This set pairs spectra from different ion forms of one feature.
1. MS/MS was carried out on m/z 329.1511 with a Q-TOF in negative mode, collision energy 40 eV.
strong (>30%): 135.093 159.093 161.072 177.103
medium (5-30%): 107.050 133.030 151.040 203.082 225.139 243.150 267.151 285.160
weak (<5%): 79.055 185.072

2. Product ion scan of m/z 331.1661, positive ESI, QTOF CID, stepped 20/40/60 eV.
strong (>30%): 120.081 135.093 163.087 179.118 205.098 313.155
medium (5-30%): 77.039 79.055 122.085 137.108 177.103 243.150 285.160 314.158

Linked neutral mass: 330.1584 from 329.1511 as [M-H]-, 330.1588 from 331.1661 as [M+H]+
FORMULA: C18H22N2O4
FRAGMENTS: from the [M-H]- precursor, 203.082 C11H11N2O2-; 177.103 C10H13N2O-; 161.072 C9H9N2O-; 159.093 C10H11N2-; 135.093 C8H11N2-
SMILES: CC(=O)Nc1c(C)ccc(NC(=O)C2CC=CCC2C(=O)O)c1C
NAME: 6-[(3-acetamido-2,4-dimethylphenyl)carbamoyl]cyclohex-3-ene-1-carboxylic acid
